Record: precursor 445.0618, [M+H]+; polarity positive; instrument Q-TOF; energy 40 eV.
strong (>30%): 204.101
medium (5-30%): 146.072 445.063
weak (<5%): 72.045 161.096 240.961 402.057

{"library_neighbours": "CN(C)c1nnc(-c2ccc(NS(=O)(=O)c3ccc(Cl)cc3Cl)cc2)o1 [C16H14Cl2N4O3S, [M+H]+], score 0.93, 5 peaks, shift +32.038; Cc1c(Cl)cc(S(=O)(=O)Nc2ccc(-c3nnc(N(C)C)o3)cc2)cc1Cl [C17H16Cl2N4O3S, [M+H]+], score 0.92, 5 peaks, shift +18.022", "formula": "C17H15F3N4O3S2", "groups": "aniline nitrogen, sulfonamide, thioether, benzene ring, trifluoromethyl", "smiles": "CN(C)c1nnc(-c2ccc(NS(=O)(=O)c3ccc(SC(F)(F)F)cc3)cc2)o1"}
